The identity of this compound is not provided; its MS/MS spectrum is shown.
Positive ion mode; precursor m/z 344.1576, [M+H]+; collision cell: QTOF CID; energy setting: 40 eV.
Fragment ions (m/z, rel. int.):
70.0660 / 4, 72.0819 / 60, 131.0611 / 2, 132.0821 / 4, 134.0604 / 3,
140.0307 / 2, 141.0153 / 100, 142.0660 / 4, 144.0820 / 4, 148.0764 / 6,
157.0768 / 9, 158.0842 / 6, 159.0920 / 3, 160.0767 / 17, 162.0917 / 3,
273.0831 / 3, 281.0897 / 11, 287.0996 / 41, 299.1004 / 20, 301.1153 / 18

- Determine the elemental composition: C19H19F2N3O
- Elucidated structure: CN(C)CCn1ccc2cc(NC(=O)c3c(F)cccc3F)ccc21
